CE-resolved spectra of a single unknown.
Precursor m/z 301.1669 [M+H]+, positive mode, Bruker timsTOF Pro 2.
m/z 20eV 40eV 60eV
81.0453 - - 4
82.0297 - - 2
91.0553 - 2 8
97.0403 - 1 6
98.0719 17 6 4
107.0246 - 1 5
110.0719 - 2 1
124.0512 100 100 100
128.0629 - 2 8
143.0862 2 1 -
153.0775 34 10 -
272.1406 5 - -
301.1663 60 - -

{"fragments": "153.0775 C6H9N4O+, 124.0512 C5H6N3O+, 98.0719 C4H8N3+", "formula": "C16H20N4O2", "smiles": "c1nn(C)c(N)c1C(=O)NCC1CCOC1c1ccccc1"}
